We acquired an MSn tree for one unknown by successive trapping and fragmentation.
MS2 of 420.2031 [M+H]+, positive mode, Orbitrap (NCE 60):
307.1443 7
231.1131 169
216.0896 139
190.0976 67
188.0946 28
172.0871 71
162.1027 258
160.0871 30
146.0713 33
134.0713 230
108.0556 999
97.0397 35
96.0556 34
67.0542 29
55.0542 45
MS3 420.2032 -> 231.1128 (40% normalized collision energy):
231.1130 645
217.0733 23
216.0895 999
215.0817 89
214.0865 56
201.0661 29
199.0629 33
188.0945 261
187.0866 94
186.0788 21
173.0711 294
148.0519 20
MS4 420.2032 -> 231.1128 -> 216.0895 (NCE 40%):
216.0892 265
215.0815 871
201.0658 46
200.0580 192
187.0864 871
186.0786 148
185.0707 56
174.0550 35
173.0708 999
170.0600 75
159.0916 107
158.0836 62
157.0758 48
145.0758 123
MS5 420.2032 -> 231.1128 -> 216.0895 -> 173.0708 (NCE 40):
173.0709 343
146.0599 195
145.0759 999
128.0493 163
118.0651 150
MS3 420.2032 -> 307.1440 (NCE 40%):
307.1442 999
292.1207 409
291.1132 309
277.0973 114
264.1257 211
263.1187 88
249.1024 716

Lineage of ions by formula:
C23H26N5O3+ -(C10H11N3O)-> C13H15N2O2+ -(CH3)-> C12H12N2O2+ -(C2H3O)-> C10H9N2O+
C23H26N5O3+ -(C4H7N3O)-> C19H19N2O2+
Q: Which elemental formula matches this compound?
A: C23H25N5O3
Q: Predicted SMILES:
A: COc1cc(OC)cc(-c2cccc(NC(=O)C3CCN(c4cnccn4)CC3)n2)c1
